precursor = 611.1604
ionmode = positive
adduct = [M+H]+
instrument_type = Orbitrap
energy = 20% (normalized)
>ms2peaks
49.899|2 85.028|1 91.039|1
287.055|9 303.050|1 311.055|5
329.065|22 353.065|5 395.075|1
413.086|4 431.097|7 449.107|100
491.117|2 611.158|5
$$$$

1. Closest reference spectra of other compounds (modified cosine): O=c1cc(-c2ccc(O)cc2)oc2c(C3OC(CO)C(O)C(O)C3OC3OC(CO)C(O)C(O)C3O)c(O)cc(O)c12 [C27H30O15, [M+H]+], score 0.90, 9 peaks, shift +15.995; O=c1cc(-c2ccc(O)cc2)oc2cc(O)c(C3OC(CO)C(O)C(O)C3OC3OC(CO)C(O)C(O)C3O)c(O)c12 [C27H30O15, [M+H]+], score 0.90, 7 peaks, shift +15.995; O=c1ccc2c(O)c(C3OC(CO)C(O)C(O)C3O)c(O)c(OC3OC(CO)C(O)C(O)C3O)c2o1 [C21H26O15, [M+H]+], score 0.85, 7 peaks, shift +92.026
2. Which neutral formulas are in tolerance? C27H30O16 (-0.4 ppm), C26H27F4N6O3PS (-1.3 ppm), C15H27F5N6O14 (+4.2 ppm); 503 CHNOPSFCl formulas within 5 ppm
3. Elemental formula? C27H30O16
4. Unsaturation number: 13
5. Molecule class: Phenylpropanoids and polyketides / Flavonoids
6. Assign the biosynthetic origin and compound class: Shikimates and Phenylpropanoids > Flavonoids
7. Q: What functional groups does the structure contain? phenol, alcohol, glycoside, benzene ring
8. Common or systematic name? 2''-O-beta-L-galactopyranosylorientin
9. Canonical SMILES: O=c1cc(-c2ccc(O)c(O)c2)oc2c(C3OC(CO)C(O)C(O)C3OC3OC(CO)C(O)C(O)C3O)c(O)cc(O)c12
10. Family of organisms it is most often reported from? Ranunculaceae
